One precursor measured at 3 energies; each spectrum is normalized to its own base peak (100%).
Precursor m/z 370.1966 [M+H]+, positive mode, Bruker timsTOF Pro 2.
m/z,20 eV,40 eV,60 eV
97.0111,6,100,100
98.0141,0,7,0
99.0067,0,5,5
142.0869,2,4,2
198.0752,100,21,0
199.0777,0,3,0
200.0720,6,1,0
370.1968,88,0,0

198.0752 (C10H13FNS+) rules the low-energy spectrum, and 97.0111 (C5H5S+) rules the high-energy one.
fragments	198.0752 C10H13FNS+; 97.0111 C5H5S+
formula	C18H28FN3O2S
smiles	CN(CC(O)CN1CCCC1=O)CC1CC(F)CN1Cc1cccs1
